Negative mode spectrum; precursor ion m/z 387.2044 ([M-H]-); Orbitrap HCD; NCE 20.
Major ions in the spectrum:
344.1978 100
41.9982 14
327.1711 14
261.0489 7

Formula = C20H28N4O4
Neutral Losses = CHNO (isocyanic acid) to 344.1978
Smiles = COc1cc(C)ccc1C(=O)N1CCC2(NC(=O)CCNC(N)=O)CCCC12
